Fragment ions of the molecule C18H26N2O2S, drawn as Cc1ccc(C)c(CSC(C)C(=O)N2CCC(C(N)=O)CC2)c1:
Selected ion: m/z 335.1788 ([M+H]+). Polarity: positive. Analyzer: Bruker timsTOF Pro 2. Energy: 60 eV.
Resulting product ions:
77.039 10 C6H5+
79.054 5 C6H7+
91.054 55 C7H7+
93.070 5 C7H9+
103.054 11 C8H7+
104.062 14 C8H8+
115.054 5
117.070 14 C9H9+
119.086 100 C9H11+
CCS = 172.9
